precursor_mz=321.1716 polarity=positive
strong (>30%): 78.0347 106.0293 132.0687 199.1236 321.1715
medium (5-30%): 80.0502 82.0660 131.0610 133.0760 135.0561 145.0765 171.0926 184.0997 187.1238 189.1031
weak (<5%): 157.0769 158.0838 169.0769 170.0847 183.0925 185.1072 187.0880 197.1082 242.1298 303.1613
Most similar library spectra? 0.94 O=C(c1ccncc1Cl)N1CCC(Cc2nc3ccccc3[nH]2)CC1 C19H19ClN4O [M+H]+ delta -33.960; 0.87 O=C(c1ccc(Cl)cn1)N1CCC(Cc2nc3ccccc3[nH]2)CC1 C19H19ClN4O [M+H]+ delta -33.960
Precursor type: [M+H]+
Possible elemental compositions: C11H22ClFN8 (+1.0 ppm), C16H21FN4O2 (-1.7 ppm), C19H20N4O (+1.9 ppm), C15H25FO6 (+2.5 ppm), C12H25N4O4P (+9.3 ppm); 30 CHNOPSFCl formulas within 10 ppm
Neutral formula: C19H20N4O
Write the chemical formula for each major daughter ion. 199.1236 C13H15N2+; 133.0760 C8H9N2+; 132.0687 C8H8N2+; 106.0293 C6H4NO+; 78.0347 C5H4N+
What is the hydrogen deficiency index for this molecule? 12
Can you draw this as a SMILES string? O=C(c1ccncc1)N1CCC(Cc2nc3ccccc3[nH]2)CC1
Which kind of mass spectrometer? Bruker timsTOF Pro 2
Which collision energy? 40 eV
Collision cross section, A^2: 177.8
